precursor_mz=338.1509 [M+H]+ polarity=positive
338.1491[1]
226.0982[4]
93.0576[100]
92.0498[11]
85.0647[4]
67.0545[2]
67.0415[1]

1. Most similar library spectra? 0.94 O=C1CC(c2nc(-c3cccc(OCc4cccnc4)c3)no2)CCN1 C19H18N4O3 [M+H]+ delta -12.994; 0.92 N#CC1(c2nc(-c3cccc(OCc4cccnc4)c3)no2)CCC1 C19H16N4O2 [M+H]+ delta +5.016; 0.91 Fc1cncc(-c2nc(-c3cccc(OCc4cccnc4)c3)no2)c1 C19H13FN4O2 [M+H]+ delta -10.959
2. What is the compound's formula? C19H19N3O3
3. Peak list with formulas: 226.0982 C13H12N3O+, 93.0576 C6H7N+, 92.0498 C6H6N+, 85.0647 C5H9O+
4. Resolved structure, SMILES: c1cncc(COc2cccc(-c3noc(C4CCOCC4)n3)c2)c1
5. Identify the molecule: 3-({3-[5-(oxan-4-yl)-1,2,4-oxadiazol-3-yl]phenoxy}methyl)pyridine
6. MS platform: Bruker timsTOF Pro 2
7. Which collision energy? 40 eV
8. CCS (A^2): 174.2
